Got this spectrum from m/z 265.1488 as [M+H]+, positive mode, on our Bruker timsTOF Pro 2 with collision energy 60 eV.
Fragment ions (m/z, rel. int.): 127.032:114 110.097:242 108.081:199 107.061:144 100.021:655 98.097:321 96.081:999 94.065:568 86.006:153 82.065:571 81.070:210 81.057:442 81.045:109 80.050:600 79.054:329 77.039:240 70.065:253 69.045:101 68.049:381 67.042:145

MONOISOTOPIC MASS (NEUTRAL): 264.1409
Which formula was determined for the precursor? C13H21N4S+
Which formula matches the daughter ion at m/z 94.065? C6H8N+
Which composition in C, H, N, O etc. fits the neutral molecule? C13H20N4S
Double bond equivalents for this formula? 6
Functional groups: tertiary amine, pyrrolidine
Structure, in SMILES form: CN1C2CCC1CN(c1nc(C3CC3)ns1)CC2
Identify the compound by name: 3-(3-cyclopropyl-1,2,4-thiadiazol-5-yl)-9-methyl-3,9-diazabicyclo[4.2.1]nonane
